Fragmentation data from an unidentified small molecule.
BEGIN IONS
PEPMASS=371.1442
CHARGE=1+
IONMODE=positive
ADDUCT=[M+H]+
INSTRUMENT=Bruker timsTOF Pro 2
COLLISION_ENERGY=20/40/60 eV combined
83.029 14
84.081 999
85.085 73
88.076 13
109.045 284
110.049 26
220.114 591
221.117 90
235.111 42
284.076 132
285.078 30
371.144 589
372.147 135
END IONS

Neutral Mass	370.1363
Precursor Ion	C17H24FN2O4S+
Fragments	284.076 C13H15FNO3S+, 235.111 C9H19N2O3S+, 220.114 C13H15FNO+, 109.045 C7H6F+, 84.081 C5H10N+
Neutral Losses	C4H9NO (morpholine) to 284.076
Diagnostic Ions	109.045 = fluorobenzyl, 84.081 = tetrahydropyridinium (piperidine type)
Formula	C17H23FN2O4S
Rdbe	7
Groups	amide; sulfonamide; benzene ring; piperidine; morpholine; aryl fluoride
Smiles	C1CC(S(=O)(=O)N2CCOCC2)CN(C(=O)Cc2cccc(F)c2)C1
